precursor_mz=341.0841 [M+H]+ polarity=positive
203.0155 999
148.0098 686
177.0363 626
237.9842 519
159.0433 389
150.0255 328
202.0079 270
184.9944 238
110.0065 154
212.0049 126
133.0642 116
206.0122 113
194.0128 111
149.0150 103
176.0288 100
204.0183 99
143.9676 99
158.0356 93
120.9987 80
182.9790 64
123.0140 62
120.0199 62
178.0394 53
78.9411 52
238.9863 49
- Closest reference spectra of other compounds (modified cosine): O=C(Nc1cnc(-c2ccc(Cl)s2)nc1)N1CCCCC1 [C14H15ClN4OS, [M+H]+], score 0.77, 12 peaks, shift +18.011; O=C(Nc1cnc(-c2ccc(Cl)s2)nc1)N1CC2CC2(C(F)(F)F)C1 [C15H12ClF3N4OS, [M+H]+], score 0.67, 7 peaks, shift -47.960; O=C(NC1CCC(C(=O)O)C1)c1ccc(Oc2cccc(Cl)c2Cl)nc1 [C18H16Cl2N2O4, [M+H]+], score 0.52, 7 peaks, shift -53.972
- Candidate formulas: C14H17ClN4O2S (+2.2 ppm), C10H16F4O8 (-3.8 ppm), C11H17FN2O7S (+8.2 ppm); 106 CHNOPSFCl formulas within 10 ppm
- Elemental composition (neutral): C14H17ClN4O2S
- Fragment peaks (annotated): 237.9842 C9H5ClN3OS+; 212.0049 C8H7ClN3S+; 120.0199 C5H2N3O+
- Write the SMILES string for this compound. CC(NC(=O)Nc1cnc(-c2ccc(Cl)s2)nc1)C(C)(C)O
- Instrument: Bruker timsTOF Pro 2
- Energy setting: 60 eV
- Collision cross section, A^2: 184.0
